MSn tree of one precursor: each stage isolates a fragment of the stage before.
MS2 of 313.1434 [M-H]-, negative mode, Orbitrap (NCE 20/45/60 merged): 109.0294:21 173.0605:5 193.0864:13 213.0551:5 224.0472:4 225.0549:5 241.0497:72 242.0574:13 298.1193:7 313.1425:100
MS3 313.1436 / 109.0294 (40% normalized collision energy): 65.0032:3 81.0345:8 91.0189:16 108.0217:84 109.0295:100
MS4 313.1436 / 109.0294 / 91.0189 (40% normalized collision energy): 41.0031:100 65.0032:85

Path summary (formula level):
C19H21O4-, minus C13H16O2 gives C6H5O2-, minus H2O gives C6H3O-
Chemical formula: C19H22O4
So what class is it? Lignans, neolignans and related compounds / Aryltetralin lignans
Best-matching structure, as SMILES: COc1cc2c(cc1O)C(c1ccc(O)c(O)c1)C(C)C(C)C2
Substance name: (+)-(7'S,8S,8'S)-3',4,4'-trihydroxy-5-methoxy-2,7'-cyclolignan
Organisms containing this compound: Machilus robusta
